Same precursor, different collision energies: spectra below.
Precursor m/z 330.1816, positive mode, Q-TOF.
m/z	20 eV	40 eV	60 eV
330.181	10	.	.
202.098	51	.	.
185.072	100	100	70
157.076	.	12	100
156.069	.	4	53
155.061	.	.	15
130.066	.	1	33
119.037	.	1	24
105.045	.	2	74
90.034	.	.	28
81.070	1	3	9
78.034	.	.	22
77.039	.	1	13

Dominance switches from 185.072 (C11H9N2O+) to 157.076 (C10H9N2+) across the collision energy range.
- Determine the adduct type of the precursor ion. [M+H]+
- Fragment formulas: 202.098 C11H12N3O+, 185.072 C11H9N2O+, 157.076 C10H9N2+, 156.069 C10H8N2+, 155.061 C10H7N2+, 119.037 C7H5NO+, 90.034 C6H4N+, 78.034 C5H4N+
- Chemical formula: C18H23N3O3
- Any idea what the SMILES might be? O=C(NC1(CCO)CCOCC1)c1nc(C2CC2)n2ccccc12
